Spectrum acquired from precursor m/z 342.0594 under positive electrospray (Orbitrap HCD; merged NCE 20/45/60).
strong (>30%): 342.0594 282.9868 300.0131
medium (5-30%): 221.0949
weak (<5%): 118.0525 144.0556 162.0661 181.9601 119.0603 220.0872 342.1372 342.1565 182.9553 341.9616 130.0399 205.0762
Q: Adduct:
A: [M+H]+
Q: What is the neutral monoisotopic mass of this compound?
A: 341.0528
Q: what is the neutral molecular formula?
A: C17H16BrN3
Q: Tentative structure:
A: CC(C)Nc1nc(-c2ccc(Br)cc2)nc2ccccc12
